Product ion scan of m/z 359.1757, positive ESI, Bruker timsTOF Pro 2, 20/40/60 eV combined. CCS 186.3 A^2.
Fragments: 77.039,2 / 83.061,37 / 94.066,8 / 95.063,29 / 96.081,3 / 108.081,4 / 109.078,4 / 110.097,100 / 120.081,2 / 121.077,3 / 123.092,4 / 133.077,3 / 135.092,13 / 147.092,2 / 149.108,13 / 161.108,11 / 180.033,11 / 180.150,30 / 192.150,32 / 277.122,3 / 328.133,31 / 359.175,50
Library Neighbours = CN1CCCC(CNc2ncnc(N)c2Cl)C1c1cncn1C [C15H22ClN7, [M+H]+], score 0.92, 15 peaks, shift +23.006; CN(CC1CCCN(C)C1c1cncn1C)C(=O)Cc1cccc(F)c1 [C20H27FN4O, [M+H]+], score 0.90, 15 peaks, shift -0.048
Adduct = [M+H]+
Neutral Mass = 358.1673
Candidate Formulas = C18H23ClN6 (+3.2 ppm), C13H28F2N4OS2 (+3.2 ppm), C16H19FN8O (+5.1 ppm), C17H24F2N2O4 (-5.6 ppm), C15H27ClN6S (-6.2 ppm); 65 CHNOPSFCl formulas within 10 ppm
Formula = C18H23ClN6
Smiles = Cc1c(Cl)cnc(NCC2CCCN(C)C2c2cncn2C)c1C#N
